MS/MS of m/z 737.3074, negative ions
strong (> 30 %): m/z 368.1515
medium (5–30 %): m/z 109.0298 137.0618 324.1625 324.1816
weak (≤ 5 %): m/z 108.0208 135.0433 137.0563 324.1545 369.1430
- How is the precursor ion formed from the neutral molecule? [2M-H]-
- Which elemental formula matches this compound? C21H23NO5
- Sum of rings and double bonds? 11
- Common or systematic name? 4-[4-(2-ethoxyphenoxy)piperidine-1-carbonyl]benzoic acid
- Which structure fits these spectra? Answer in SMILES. CCOc1ccccc1OC1CCN(C(=O)c2ccc(C(=O)O)cc2)CC1
- Instrument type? Bruker timsTOF Pro 2
- Which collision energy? stepped 20/40/60 eV
- Collision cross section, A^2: 272.6
